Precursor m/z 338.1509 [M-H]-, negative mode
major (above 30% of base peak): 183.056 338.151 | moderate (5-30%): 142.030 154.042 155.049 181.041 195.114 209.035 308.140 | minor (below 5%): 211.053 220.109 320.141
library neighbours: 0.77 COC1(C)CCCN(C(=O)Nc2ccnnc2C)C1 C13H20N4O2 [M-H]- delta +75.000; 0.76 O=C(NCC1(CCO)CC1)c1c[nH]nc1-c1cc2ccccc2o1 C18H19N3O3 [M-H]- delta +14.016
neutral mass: 339.1583
candidate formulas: C11H22F5N3O3 (+0.1 ppm), C17H23F2N3S (+0.3 ppm), C19H21N3O3 (-0.3 ppm), C12H18FN9O2 (+4.2 ppm); 44 CHNOPSFCl formulas within 10 ppm
formula: C19H21N3O3
precursor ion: C19H20N3O3-
fragments: 308.140 C18H18N3O2-; 220.109 C11H14N3O2-; 209.035 C12H5N2O2-; 183.056 C11H7N2O-; 181.041 C11H5N2O-
neutral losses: CH2O (formaldehyde) to 308.140
smiles: O=C(c1c[nH]nc1-c1cc2ccccc2o1)N1CCCCC(CO)C1
instrument: Bruker timsTOF Pro 2
collision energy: 40 eV
ccs: 194.1
